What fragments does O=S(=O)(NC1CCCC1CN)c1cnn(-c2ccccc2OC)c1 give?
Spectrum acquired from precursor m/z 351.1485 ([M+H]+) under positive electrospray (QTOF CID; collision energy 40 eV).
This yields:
# dominant
175.0876 [C10H11N2O+] 134.0609 173.0719 [C10H9N2O+] 237.0337 [C10H9N2O3S+] 254.0605 [C10H12N3O3S+] 81.0710 [C6H9+]
# intermediate
160.0642 [C9H8N2O+] 115.0551 121.0531 98.0975 [C6H12N+] 91.0555 [C7H7+] 120.0454 79.0555 [C6H7+] 109.0077 145.0767 [C9H9N2+] 130.0424 [C4H8N3S+]
